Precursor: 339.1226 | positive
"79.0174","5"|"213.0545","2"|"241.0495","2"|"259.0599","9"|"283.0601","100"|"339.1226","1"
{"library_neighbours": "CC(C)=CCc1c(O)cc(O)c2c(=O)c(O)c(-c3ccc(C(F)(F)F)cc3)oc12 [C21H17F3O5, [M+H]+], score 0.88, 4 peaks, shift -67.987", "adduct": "[M+H]+", "formula": "C20H18O5", "neutral_losses": "C4H8 (butene) to 283.0601", "class": "Phenylpropanoids and polyketides > Isoflavonoids", "np_class": "Shikimates and Phenylpropanoids / Isoflavonoids / Isoflavones", "smiles": "CC(C)=CCc1c(O)cc(O)c2c(=O)c(-c3ccc(O)cc3)coc12", "name": "Lupiwighteone", "main_family": "Fabaceae", "instrument": "Orbitrap ID-X", "collision_energy": "NCE 45%"}
